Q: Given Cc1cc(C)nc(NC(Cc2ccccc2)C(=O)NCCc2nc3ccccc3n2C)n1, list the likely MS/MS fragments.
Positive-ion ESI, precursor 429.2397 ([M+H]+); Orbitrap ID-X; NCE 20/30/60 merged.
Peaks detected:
226.1340,100 "C14H16N3+"
254.1288,61 "C15H16N3O+"
176.1184,34 "C10H14N3+"
159.0917,24 "C10H11N2+"
197.1074,16 "C13H13N2+"
147.0917,10 "C9H11N2+"
429.2398,7 "C25H29N6O+"
209.1077,3 "C14H13N2+"
